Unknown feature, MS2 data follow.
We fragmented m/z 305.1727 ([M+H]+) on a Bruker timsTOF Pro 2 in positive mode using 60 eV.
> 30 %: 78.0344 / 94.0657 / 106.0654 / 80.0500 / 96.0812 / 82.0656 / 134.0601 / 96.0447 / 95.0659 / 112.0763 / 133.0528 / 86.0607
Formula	C14H20N6O2
Smiles	c1(OCC2CC(OC)CN2Cc2nnnn2C)cccnc1
